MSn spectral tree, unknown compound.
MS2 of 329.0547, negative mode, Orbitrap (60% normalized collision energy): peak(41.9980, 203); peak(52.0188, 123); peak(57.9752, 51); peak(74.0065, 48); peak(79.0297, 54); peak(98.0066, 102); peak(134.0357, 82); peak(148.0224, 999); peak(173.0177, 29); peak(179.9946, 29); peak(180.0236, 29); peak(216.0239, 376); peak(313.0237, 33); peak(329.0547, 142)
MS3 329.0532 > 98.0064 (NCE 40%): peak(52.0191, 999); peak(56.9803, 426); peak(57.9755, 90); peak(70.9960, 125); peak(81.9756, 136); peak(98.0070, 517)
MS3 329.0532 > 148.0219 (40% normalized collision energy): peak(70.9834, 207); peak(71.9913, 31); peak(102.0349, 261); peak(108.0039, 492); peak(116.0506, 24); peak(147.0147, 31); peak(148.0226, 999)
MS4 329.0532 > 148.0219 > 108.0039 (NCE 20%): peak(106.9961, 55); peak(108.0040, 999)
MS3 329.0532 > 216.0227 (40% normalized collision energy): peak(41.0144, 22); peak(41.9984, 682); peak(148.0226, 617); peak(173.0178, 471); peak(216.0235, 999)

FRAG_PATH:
C15H13N4OS2- -(C7H7N3OS)-> C8H6NS- -(C2H2N)-> C6H4S-
Selected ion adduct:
[M-H]-
Neutral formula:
C15H14N4OS2
Connectivity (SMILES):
Cc1nc2ccc(C(=O)Nc3c4c(nn3C)CSC4)cc2s1
